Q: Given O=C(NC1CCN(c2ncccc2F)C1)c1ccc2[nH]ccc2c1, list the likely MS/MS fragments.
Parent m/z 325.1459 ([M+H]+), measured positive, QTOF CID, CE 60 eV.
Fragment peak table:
|| M/Z || Abund || ion ||
|| 89.039 || 141 ||  ||
|| 116.050 || 999 ||  ||
|| 144.045 || 234 || C9H6NO+ ||
Collision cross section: 177.1
